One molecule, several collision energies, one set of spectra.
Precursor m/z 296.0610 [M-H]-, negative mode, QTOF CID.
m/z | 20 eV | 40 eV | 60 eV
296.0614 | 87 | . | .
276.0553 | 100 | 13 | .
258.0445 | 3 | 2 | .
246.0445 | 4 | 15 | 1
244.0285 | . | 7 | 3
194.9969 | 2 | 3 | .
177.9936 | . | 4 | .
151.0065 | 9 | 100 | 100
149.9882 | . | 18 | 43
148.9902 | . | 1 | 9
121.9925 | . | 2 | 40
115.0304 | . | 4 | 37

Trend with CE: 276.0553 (C13H11ClN3O2-) dominant early, 151.0065 (C7H4ClN2-) dominant late.
fragments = 276.0553 C13H11ClN3O2-, 246.0445 C12H9ClN3O-, 151.0065 C7H4ClN2-, 115.0304 C7H3N2-
formula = C13H13ClFN3O2
smiles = O=C(c1n[nH]c2ccc(Cl)cc12)N1CC(F)CC1CO
